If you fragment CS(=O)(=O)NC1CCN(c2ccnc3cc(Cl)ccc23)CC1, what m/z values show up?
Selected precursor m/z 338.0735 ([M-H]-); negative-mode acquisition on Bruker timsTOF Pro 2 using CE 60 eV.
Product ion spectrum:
short, <5%: [77.977 201.024]
medium, 5-30%: [203.039 104.989 78.974 78.989 77.979 63.963 78.972 76.970]
tall, >30%: [120.011 93.998]
Ion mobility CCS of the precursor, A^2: 182.5
